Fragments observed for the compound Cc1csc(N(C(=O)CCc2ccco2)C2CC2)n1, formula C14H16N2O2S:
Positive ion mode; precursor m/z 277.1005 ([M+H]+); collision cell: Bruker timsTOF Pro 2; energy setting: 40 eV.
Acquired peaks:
73.0111 4
81.0340 25 C5H5O+
88.0222 4
99.0140 2 C4H5NS+
100.0220 3 C4H6NS+
113.0173 4 C4H5N2S+
113.0313 7
114.0248 45 C4H6N2S+
127.0328 7 C5H7N2S+
128.0532 8
139.0329 7 C6H7N2S+
140.0404 6 C6H8N2S+
155.0639 100 C7H11N2S+
Collision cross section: 157.6
